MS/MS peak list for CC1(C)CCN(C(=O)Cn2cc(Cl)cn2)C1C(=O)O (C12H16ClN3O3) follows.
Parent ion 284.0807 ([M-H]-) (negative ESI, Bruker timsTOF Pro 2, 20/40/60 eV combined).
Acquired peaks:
100.9913:201 112.9903:53 114.9827:114 142.0873:679 213.0802:182 240.0915:890 284.0818:999
Collision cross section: 165.0
